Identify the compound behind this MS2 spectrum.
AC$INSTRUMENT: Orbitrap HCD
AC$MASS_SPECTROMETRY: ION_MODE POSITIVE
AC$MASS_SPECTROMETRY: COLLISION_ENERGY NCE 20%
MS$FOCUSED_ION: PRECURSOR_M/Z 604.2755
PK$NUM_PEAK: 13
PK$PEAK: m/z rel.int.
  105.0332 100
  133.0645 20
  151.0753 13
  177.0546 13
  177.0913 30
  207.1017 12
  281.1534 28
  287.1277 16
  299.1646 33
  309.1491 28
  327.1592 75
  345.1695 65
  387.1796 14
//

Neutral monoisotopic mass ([M+NH4]+): 604.2755 - 18.0338 = 586.2417 Da
Accurate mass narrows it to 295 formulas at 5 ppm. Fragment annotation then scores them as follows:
C26H35N8O6P -0.1 ppm, 100%
C27H35ClN8O5 -0.4 ppm, 100%
C27H34F4N4O6 +0.4 ppm, 100%
C31H38O11 +0.4 ppm, 100%
Tied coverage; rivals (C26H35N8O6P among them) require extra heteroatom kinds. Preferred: C31H38O11, +0.4 ppm, RDBE 13.
Fragment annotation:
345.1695 C20H25O5+, loss of C11H17NO6
327.1592 C20H23O4+, loss of C11H19NO7
309.1491 C20H21O3+, loss of C11H21NO8
299.1646 C19H23O3+, loss of C12H19NO8
287.1277 C17H19O4+, loss of C14H23NO7
281.1534 C19H21O2+, loss of C12H21NO9
177.0913 C11H13O2+, loss of C20H29NO9
133.0645 C9H9O+, loss of C22H33NO10
105.0332 C7H5O+, loss of C24H37NO10; benzoyl
Answer: Baccatin III; C31H38O11; CC(=O)OC1C(=O)C2(C)C(O)CC3OCC3(OC(C)=O)C2C(OC(=O)c2ccccc2)C2(O)CC(O)C(C)=C1C2(C)C
What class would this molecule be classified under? Prenol lipids / Diterpenoids
